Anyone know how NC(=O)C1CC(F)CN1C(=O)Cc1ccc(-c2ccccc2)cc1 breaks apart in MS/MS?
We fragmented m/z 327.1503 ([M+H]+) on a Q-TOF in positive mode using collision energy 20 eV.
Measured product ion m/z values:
68.0494:23 88.0557:999 133.0779:176 167.0857:210 282.1288:161 310.1240:136
CCS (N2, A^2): 182.3
